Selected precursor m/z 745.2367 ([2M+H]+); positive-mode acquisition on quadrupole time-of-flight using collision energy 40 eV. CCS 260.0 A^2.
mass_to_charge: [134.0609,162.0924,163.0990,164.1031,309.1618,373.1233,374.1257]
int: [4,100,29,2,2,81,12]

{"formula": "C19H20N2O4S", "groups": "lactam; aniline nitrogen; sulfonamide; benzene ring", "smiles": "Cc1ccc2c(c1)OC(C)CN2S(=O)(=O)c1ccc2c(c1)C(=O)NCC2"}
